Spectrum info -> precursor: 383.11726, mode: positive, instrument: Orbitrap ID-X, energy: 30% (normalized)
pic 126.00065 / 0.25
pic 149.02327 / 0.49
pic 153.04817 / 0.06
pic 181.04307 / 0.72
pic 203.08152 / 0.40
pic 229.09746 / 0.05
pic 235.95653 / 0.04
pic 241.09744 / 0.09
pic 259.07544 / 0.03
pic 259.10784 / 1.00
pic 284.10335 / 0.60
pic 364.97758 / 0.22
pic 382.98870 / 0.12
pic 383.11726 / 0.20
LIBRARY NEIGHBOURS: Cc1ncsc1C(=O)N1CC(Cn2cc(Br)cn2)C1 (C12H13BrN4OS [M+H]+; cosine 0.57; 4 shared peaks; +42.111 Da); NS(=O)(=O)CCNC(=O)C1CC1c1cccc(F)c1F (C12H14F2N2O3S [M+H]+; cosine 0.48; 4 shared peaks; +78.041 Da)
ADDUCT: [M+H]+
NEUTRAL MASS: 382.1100
FORMULA: C19H18N4O3S
SMILES: COc1ccccc1-c1ccc(=O)n(C2CN(C(=O)c3scnc3C)C2)n1
